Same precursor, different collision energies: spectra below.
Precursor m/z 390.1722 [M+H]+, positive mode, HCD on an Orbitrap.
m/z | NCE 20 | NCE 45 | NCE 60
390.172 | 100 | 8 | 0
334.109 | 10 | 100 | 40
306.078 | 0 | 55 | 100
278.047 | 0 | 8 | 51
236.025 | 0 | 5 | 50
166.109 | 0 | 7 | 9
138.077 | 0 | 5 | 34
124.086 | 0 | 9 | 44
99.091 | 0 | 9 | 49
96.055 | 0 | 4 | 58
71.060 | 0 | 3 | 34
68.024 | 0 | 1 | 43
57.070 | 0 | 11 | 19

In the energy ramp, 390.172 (C14H22F6N5O+) starts as the base peak and 306.078 (C8H10F6N5O+) ends as it.
Q: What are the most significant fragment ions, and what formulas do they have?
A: 306.078 C8H10F6N5O+, 57.070 C4H9+
Q: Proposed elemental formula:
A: C14H21F6N5O
Q: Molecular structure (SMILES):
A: CCC(C)Nc1nc(OC(C(F)(F)F)C(F)(F)F)nc(N(CC)CC)n1
